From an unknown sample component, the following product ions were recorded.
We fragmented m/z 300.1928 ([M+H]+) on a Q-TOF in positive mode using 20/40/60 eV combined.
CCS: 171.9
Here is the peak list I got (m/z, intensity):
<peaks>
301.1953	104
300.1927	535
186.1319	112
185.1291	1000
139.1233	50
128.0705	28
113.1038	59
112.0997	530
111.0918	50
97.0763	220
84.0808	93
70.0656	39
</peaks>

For [M+H]+ the neutral molecule weighs 300.1928 - 1.0073 = 299.1855.
My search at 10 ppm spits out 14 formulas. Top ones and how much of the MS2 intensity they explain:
C15H21N7 -1.1 ppm, 43%
C14H25N3O4 +3.4 ppm, 88%
C12H22FN7O -4.9 ppm, 43%
C14H26ClN5 -7.2 ppm, 43%
C15H26FN3S +7.9 ppm, 48%
The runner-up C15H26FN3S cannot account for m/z 185.1291, which C14H25N3O4 explains as C9H17N2O2+.
Best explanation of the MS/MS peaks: C14H25N3O4 (+3.4 ppm, RDBE 4).
Peak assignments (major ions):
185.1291 C9H17N2O2+, loss of C5H9NO2
139.1233 C8H15N2+, loss of C6H11NO4
112.0997 C6H12N2+, loss of C8H14NO4
111.0918 C6H11N2+, loss of C8H15NO4
97.0763 C5H9N2+, loss of C9H17NO4
84.0808 C5H10N+, loss of C9H16N2O4
70.0656 C4H8N+, loss of C10H18N2O4
Likely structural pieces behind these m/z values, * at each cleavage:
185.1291 *C(C)N1CCN(C(C)C(=O)O)CC1
139.1233 *C(C)N1CCN(C(*)C)CC1
The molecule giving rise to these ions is C1COCCN1C(=O)C(C)N1CCN(C(C)C(=O)O)CC1 (C14H25N3O4).
